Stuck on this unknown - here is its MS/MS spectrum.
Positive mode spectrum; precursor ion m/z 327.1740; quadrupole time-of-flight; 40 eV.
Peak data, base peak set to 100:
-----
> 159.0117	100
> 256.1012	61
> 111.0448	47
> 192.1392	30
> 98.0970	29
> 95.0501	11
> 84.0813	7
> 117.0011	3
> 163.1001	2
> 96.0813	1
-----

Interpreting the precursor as [M+H]+ gives M = 327.1740 - 1.0073, i.e. 326.1667 Da.
Note: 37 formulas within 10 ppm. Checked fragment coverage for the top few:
C14H20F2N6O +0.2 ppm, 84%
C16H26N2O3S +0.9 ppm, 100%
C16H24ClFN4 -1.9 ppm, 95%
C13H27FN2O4S -2.6 ppm, 100%
C11H27ClN6OS +3.6 ppm, 95%
Equal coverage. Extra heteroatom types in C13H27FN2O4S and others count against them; C16H26N2O3S stands (+0.9 ppm, RDBE 5).
Observed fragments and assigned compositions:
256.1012 C12H18NO3S+, loss of pyrrolidine (C4H9N)
159.0117 C6H7O3S+, loss of C10H20N2
117.0011 C4H5O2S+, loss of C12H22N2O
98.0970 C6H12N+, loss of C10H15NO3S
95.0501 C6H7O+, loss of C10H20N2O2S
84.0813 C5H10N+, loss of C11H17NO3S; tetrahydropyridinium (piperidine type)
Assign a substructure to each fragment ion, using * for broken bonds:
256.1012 *CC1CCN(S(=O)(=O)c2cc(C)oc2C)CC1
159.0117 *S(=O)(=O)c1cc(C)oc1C
95.0501 *c1cc(C)oc1C
84.0813 *CN1CCCC1
Output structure Cc1cc(S(=O)(=O)N2CCC(CN3CCCC3)CC2)c(C)o1, formula C16H26N2O3S.
